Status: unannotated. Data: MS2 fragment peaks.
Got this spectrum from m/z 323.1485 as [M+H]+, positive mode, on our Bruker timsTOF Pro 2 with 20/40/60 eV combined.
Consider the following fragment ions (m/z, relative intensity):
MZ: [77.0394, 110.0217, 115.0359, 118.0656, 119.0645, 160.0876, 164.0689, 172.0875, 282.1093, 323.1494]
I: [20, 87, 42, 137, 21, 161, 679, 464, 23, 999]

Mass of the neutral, [M+H]+ basis: 323.1485 - 1.0073 = 322.1412 Da
Formula: C16H17F3N4, +2.1 ppm, RDBE 9 (one of 40 candidates at 10 ppm).
Assign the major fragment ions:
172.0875 C10H10N3+, loss of C6H8F3N
164.0689 C7H9F3N+, loss of C9H9N3
160.0876 C9H10N3+, loss of C7H8F3N
115.0359 C6H5F2+, loss of C10H13FN4
Substructures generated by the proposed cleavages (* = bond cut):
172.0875 *Cc1nnc(-c2ccccc2)n1C
164.0689 *CN1CC2CC1(C(F)(F)F)C2
160.0876 *c1nnc(-c2ccccc2)n1C
Candidate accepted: Cn1c(CN2CC3CC2(C(F)(F)F)C3)nnc1-c1ccccc1, C16H17F3N4.
